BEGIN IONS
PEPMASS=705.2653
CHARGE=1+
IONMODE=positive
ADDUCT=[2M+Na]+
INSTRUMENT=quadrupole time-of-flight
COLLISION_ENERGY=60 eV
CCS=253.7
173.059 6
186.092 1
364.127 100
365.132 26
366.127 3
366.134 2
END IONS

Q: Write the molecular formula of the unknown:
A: C18H19N3O4
Q: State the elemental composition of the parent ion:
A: C36H38N6NaO8+
Q: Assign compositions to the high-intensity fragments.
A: 364.127 C18H19N3NaO4+; 173.059 C11H9O2+
Q: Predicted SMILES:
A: c1(C)c(C(=O)N2CC(O)CC2c2nc(C)no2)oc2c(C)cccc12
Q: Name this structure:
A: (3R,5R)-1-(3,7-dimethyl-1-benzofuran-2-carbonyl)-5-(3-methyl-1,2,4-oxadiazol-5-yl)pyrrolidin-3-ol
